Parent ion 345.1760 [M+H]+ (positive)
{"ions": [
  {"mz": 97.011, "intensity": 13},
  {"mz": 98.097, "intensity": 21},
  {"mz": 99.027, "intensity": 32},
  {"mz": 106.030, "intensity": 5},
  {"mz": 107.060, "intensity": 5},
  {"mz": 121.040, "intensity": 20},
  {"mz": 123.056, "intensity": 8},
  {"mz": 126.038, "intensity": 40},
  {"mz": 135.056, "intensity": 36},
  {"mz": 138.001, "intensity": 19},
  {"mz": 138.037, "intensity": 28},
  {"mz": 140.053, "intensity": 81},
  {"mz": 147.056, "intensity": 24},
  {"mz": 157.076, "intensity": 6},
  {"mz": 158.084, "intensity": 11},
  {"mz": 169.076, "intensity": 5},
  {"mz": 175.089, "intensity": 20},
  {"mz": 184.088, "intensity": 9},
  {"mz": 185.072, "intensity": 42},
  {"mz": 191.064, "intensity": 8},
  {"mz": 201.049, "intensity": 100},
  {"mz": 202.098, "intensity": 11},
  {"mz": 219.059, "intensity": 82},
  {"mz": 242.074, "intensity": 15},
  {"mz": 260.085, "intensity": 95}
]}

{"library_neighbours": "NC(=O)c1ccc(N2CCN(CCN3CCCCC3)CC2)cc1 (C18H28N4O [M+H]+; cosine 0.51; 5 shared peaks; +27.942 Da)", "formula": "C18H24N4OS", "smiles": "Cc1nc(C)c(CCNc2ncccc2C(=O)N2CCCCC2)s1", "instrument": "Bruker timsTOF Pro 2", "collision_energy": "40 eV"}
